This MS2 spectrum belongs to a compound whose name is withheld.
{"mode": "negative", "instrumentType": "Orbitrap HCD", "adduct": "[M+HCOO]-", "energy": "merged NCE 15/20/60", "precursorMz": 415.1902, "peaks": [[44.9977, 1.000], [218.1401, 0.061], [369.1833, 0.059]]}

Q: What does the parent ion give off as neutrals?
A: CH2O2 (formic acid from the adduct) to 369.1833
Q: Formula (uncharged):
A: C19H23FN6O
Q: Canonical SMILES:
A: CC1CN=C2C=C(N3CCN(C(=O)NCc4cccc(F)c4)CC3)N=CN21
Q: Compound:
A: N-[(3-FLUOROPHENYL)METHYL]-4-{3-METHYL-2H,3H-IMIDAZO[1,2-C]PYRIMIDIN-7-YL}PIPERAZINE-1-CARBOXAMIDE
